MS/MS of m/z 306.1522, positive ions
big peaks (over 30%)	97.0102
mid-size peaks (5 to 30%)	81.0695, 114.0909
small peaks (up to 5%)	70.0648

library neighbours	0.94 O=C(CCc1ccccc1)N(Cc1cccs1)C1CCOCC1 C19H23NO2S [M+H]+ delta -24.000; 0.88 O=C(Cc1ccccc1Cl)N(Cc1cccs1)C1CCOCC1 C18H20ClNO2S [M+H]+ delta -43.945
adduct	[M+H]+
formula	C17H23NO2S
fragments	114.0909 C6H12NO+; 97.0102 C5H5S+; 81.0695 C6H9+
groups	amide, thiophene
smiles	O=C(C1CC=CCC1)N(Cc1cccs1)C1CCOCC1
instrument	Orbitrap ID-X
collision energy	NCE 30%
